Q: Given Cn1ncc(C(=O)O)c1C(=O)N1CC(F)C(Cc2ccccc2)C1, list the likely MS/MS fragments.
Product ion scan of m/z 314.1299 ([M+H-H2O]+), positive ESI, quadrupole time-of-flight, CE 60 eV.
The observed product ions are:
| m/z | rel. int. | ion |
|---|---|---|
| 109.0400 | 100 | C5H5N2O+ |
| 137.0352 | 51 | C6H5N2O2+ |
| 91.0542 | 39 | C7H7+ |
| 82.0284 | 16 | C4H4NO+ |
| 128.0629 | 9 |  |
| 81.0442 | 4 | C4H5N2+ |
| 115.0519 | 2 |  |
| 115.0557 | 2 | C6H8FO+ |
Ion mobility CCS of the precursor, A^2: 171.2
